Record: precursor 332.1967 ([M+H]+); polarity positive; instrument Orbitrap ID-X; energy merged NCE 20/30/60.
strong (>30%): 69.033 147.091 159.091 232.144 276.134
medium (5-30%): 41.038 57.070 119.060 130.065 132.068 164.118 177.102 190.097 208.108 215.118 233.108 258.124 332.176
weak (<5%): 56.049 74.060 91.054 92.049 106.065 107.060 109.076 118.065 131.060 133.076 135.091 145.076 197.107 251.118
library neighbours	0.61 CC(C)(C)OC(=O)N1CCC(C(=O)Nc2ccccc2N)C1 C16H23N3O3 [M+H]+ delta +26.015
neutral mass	331.1896
candidate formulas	C18H25N3O3 (-0.5 ppm), C9H27FN7O3P (-0.8 ppm), C10H27ClFN7O2 (-1.4 ppm), C12H26N7O2P (+2.6 ppm), C11H22FN9O2 (+4.1 ppm); 14 CHNOPSFCl formulas within 5 ppm
formula	C18H25N3O3
fragments	276.134 C14H18N3O3+, 232.144 C13H18N3O+, 159.091 C10H11N2+, 147.091 C9H11N2+, 69.033 C4H5O+
neutral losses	C4H8 (butene) to 276.134, C5H8O2 (a Boc group, as isobutene + CO2) to 232.144
smiles	CC(C)(C)OC(=O)N1CC(Nc2ccccc2NC(=O)C2CC2)C1
